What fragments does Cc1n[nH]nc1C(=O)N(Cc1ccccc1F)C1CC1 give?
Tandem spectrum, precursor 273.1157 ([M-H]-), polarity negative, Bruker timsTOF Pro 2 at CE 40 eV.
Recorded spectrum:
(65.9976, 4), (95.0294, 4), (109.0271, 5), (116.0506, 12), (142.0661, 38), (170.0609, 100), (184.0653, 7), (198.0684, 4).
Collision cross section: 165.0
